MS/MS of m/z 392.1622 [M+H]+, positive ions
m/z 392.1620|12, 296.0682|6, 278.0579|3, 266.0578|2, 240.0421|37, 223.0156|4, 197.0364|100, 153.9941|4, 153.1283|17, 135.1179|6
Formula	C17H24F3N3O2S
Fragments	296.0682 C10H13F3N3O2S+, 240.0421 C7H9F3N3OS+, 223.0156 C7H6F3N2OS+, 197.0364 C6H8F3N2S+, 153.9941 C4H3F3NS+, 153.1283 C10H17O+
Groups	urea; thiazole; trifluoromethyl
Smiles	CN(Cc1nc(C(F)(F)F)cs1)C(=O)NC1CCOC2(CCCCC2)C1
Instrument	Bruker timsTOF Pro 2
Collision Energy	20 eV
Ccs	184.3
